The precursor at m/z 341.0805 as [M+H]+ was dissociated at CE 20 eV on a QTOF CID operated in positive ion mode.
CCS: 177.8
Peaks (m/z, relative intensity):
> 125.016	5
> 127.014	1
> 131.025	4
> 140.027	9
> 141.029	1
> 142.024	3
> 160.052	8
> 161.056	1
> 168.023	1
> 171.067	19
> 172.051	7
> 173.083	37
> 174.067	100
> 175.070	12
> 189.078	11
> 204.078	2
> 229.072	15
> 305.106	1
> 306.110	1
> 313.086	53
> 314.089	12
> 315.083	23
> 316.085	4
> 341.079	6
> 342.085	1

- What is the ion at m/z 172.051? C9H6N3O+
- Chemical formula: C17H13ClN4O2
- SMILES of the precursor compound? O=C1NCCN(C(=O)c2ccc(C#N)cn2)C1c1ccccc1Cl
